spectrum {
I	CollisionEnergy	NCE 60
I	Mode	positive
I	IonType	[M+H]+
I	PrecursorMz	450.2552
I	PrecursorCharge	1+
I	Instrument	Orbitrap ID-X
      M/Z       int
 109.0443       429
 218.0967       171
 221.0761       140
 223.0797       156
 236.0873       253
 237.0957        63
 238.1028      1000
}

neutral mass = 449.2479
precursor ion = C27H33FN3O2+
fragments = 238.1028 C16H13FN+; 236.0873 C16H11FN+; 223.0797 C15H10FN+; 218.0967 C16H12N+; 109.0443 C7H6F+
diagnostic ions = 109.0443 = fluorobenzyl
formula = C27H32FN3O2
rdbe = 13
groups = amide; tertiary amine; benzene ring; indole; piperidine; aryl fluoride
smiles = O=C(NCC1CCCO1)C1CCN(Cc2cc3ccccc3n2Cc2ccc(F)cc2)CC1
name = 1-({1-[(4-FLUOROPHENYL)METHYL]-1H-INDOL-2-YL}METHYL)-N-[(OXOLAN-2-YL)METHYL]PIPERIDINE-4-CARBOXAMIDE
